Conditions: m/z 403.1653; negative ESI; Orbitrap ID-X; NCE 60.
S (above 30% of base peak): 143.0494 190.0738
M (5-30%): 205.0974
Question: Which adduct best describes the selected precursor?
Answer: [M-H]-
Question: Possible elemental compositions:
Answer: C22H26F2N2OS (-2.0 ppm), C24H24N2O4 (-2.6 ppm), C17H29F4O4P (-3.4 ppm); 64 CHNOPSFCl formulas within 5 ppm
Question: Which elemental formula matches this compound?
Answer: C24H24N2O4
Question: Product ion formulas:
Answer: 205.0974 C11H13N2O2-; 190.0738 C10H10N2O2-; 143.0494 C10H7O-
Question: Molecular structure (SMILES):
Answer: c1cc(NC(=O)c2c(OCC)ccc3ccccc23)cc(OC)c1N1CCCC1=O
